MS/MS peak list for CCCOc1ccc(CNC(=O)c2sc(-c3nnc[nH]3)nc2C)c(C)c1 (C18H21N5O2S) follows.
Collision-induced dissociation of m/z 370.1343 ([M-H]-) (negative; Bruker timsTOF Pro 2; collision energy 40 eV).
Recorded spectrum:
93.0214 999
132.0458 179 C8H6NO-
164.0170 555
165.0241 573 C6H5N4S-
190.0202 42 C7H4N5S-
207.0223 492
220.0294 36 C8H6N5OS-
312.0577 29 C14H10N5O2S-
326.0719 45 C15H12N5O2S-
327.0806 200 C15H13N5O2S-
370.1362 477 C18H20N5O2S-
